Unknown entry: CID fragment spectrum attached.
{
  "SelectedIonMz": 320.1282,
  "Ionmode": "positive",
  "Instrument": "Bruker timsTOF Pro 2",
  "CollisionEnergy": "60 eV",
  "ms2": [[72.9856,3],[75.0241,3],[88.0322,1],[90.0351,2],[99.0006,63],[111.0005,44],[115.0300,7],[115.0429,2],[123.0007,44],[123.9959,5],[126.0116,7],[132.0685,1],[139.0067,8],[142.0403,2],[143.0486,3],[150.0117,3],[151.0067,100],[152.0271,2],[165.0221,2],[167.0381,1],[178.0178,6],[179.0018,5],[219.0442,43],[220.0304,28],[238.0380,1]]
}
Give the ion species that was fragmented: [M+H]+
Determine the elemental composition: C15H18ClN5O
Elucidated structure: Cc1nc(C(=O)N2CCNCC2C)nn1-c1ccccc1Cl
Identify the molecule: 1-[1-(2-chlorophenyl)-5-methyl-1H-1,2,4-triazole-3-carbonyl]-2-methylpiperazine
